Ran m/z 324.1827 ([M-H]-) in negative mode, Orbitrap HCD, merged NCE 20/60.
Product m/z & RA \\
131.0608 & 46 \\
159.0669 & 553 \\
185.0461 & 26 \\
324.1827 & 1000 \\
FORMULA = C18H23N5O
SMILES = O=C(CC1CNC2CCCCC12)Nc1cncc(-c2ccn[nH]2)c1
